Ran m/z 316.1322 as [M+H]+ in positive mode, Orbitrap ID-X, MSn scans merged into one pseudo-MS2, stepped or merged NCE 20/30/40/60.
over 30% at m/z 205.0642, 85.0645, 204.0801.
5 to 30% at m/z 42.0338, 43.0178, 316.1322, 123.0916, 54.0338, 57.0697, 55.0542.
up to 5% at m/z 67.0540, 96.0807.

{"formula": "C13H21N3O4S", "smiles": "CC(C)c1nc(S(=O)(=O)NC(=O)C2OCCC2C)cn1C", "name": "rac-(2R,3S)-3-methyl-N-{[1-methyl-2-(propan-2-yl)-1H-imidazol-4-yl]sulfonyl}oxolane-2-carboxamide"}
